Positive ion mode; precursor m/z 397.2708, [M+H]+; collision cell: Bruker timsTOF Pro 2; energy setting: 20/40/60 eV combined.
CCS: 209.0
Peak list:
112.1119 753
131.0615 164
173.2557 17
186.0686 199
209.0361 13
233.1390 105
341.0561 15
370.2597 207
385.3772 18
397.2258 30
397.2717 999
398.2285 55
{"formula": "C22H32N6O", "name": "1-{4-methyl-4-[(4-methylpiperazin-1-yl)methyl]piperidin-1-yl}-2-[4-(4H-1,2,4-triazol-4-yl)phenyl]ethan-1-one", "smiles": "CN1CCN(CC2(C)CCN(C(=O)Cc3ccc(-n4cnnc4)cc3)CC2)CC1"}
